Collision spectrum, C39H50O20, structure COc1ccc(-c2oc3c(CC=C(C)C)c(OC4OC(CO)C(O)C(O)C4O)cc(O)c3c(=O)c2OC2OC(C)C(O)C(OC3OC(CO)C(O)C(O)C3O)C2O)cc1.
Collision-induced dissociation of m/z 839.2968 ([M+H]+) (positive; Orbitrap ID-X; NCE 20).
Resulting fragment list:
strong (>30%): 85.0278 145.0489 369.1325 531.1851
medium (5-30%): 127.0383 129.0540 163.0595 313.0703
